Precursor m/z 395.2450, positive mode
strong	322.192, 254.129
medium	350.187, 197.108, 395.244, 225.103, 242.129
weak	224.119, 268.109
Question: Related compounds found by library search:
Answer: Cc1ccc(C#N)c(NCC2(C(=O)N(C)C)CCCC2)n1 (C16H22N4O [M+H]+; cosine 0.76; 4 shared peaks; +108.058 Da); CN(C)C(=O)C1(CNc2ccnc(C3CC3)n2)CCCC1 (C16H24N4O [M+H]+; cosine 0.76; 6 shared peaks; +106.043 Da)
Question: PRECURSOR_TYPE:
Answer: [M+H]+
Question: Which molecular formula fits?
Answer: C23H30N4O2
Question: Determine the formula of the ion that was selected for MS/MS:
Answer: C23H31N4O2+
Question: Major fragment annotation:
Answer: 350.187 C21H24N3O2+; 322.192 C20H24N3O+; 254.129 C15H16N3O+; 225.103 C14H13N2O+; 197.108 C13H13N2+
Question: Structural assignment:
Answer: CN(C)C(=O)C1(CNC(=O)C2CCn3c(cnc3-c3ccccc3)C2)CCCC1
Question: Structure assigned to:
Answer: N-{[1-(dimethylcarbamoyl)cyclopentyl]methyl}-3-phenyl-5H,6H,7H,8H-imidazo[1,5-a]pyridine-7-carboxamide
Question: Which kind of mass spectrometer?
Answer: Bruker timsTOF Pro 2
Question: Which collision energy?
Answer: 40 eV
Question: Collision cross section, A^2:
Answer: 193.5
